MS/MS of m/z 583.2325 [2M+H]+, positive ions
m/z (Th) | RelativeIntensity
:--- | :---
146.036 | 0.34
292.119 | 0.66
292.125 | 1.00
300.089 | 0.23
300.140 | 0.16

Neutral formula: C16H13N5O. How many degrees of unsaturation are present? 13. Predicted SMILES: Cc1cc2cc[nH]c2cc1NC(=O)c1cnn2cccnc12. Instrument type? Bruker timsTOF Pro 2. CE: stepped 20/40 eV. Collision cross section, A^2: 225.7.
